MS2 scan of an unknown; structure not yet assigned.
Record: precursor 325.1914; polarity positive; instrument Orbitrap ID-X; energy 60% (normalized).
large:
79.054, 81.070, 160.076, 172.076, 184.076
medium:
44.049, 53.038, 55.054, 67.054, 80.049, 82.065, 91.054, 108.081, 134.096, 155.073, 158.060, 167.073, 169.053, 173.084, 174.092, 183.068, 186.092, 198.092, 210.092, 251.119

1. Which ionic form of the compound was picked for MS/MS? [M+H]+
2. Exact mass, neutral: 324.1838
3. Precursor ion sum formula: C20H25N2O2+
4. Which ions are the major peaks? 172.076 C11H10NO+; 81.070 C6H9+; 79.054 C6H7+
5. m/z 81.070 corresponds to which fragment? C6H9+
6. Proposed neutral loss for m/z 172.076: C9H15NO
7. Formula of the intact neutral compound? C20H24N2O2
8. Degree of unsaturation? 10
9. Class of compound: Alkaloids and derivatives / Cinchona alkaloids
10. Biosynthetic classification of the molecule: Alkaloids; Tryptophan alkaloids
11. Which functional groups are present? alcohol, methoxy, tertiary amine, benzene ring, pyridine, piperidine
12. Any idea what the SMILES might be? c1cc2nccc(C(O)C3CC4CCN3CC4C=C)c2cc1OC
13. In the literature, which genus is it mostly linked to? Cinchona
